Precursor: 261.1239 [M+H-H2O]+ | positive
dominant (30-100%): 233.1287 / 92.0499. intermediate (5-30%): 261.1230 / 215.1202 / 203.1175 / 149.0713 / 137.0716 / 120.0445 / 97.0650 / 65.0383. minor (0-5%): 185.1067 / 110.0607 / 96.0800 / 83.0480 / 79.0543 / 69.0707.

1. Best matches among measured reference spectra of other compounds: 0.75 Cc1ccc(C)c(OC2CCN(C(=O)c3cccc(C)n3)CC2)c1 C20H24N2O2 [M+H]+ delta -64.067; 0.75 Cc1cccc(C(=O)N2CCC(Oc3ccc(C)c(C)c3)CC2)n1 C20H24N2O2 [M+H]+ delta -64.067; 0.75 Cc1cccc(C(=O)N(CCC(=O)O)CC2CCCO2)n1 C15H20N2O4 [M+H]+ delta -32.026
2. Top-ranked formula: C14H18N2O4
3. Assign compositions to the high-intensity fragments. 233.1287 C13H17N2O2+; 149.0713 C8H9N2O+; 120.0445 C7H6NO+; 97.0650 C6H9O+; 92.0499 C6H6N+
4. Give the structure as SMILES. Cc1cccc(C(=O)NCC2(C(=O)O)CCOCC2)n1
5. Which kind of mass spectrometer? Bruker timsTOF Pro 2
6. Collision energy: stepped 20/40/60 eV
7. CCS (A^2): 158.6
